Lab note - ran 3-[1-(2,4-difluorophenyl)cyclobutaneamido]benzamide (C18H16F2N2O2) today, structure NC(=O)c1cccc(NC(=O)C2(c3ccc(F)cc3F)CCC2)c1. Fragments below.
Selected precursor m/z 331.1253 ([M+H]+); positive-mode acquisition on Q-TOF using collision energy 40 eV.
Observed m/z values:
133.045 98 C9H6F+
153.051 97 C9H7F2+
167.031 95 C9H5F2O+
167.067 37 C10H9F2+
258.103 100
286.069 80 C16H10F2NO2+
CCS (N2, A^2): 179.2
